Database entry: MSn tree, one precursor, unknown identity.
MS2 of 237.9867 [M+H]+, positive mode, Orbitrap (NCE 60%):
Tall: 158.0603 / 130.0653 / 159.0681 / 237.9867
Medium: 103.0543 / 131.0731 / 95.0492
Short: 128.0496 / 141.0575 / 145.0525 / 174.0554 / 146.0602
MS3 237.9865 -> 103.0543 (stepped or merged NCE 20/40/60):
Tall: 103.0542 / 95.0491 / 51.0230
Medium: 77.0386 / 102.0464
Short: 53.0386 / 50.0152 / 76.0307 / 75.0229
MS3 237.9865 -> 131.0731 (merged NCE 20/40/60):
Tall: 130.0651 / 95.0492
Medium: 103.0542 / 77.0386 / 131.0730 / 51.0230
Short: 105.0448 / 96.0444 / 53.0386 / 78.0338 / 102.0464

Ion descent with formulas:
C10H9BrNO+ -(CBrO)-> C9H9N+
Q: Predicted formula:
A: C10H8BrNO
Q: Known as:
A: Tilbroquinol
Q: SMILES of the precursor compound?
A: c1c(Br)c(O)c2ncccc2c1C
